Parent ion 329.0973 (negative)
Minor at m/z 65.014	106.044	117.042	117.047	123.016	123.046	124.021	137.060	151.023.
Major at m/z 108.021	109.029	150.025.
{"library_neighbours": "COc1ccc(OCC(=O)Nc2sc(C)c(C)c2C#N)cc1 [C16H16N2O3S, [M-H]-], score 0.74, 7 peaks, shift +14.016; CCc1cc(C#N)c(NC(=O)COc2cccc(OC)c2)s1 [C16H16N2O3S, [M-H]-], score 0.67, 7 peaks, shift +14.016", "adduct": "[M-H]-", "neutral_mass": "330.1038", "candidate_formulas": "C25H14O (+0.3 ppm), C17H18N2O3S (+2.3 ppm), C15H20F2N2S2 (+3.0 ppm), C15H15FN6S (-5.2 ppm), C17H21ClF2S (+7.6 ppm); 74 CHNOPSFCl formulas within 10 ppm", "formula": "C17H18N2O3S", "rdbe": "10", "smiles": "CCOc1ccccc1OCC(=O)Nc1sc(C)c(C)c1C#N", "name": "N-(3-cyano-4,5-dimethylthiophen-2-yl)-2-(2-ethoxyphenoxy)acetamide", "instrument": "Bruker timsTOF Pro 2", "collision_energy": "40 eV", "ccs": "180.5"}
